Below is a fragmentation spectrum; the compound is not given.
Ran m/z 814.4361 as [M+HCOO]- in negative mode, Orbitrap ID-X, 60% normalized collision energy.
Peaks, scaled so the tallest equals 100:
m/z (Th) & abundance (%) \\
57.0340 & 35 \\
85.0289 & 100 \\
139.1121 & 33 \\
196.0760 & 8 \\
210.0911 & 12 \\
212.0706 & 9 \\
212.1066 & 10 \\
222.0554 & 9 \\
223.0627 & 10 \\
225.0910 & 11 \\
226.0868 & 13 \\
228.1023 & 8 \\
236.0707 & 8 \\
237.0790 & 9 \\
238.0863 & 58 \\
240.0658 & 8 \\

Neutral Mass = 769.4401
Precursor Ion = C44H64NO13-
Fragments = 139.1121 C9H15O-; 85.0289 C4H5O2-; 57.0340 C3H5O-
Formula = C43H63NO11
Rdbe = 13
Class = Milbemycins
Groups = lactone, alcohol, methoxy
Name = selamectin
Smiles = COC1CC(OC2C(C)=CCC3CC(CC4(CCC(C)C(C5CCCCC5)O4)O3)OC(=O)C3C=C(C)C(=NO)C4OCC(=CC=CC2C)C34O)OC(C)C1O
